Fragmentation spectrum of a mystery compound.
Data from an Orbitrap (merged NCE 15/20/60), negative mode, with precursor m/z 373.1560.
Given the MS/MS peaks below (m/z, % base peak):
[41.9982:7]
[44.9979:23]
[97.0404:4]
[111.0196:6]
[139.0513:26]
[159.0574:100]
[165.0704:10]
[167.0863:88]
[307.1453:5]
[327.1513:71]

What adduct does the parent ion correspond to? [M+HCOO]-. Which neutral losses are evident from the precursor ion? CH2O2 (formic acid from the adduct) to 327.1513. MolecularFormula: C19H21FN2O2. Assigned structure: CC(NC(=O)C(c1ccccc1)c1ccccc1)C(=O)NCCF.
